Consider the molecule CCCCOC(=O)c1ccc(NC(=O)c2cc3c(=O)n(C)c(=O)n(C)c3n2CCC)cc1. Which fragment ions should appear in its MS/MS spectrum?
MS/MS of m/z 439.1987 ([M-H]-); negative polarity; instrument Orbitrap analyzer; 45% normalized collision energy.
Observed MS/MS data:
163.038,0.07
176.045,0.07
177.053,0.02
178.061,1.00
397.150,0.04
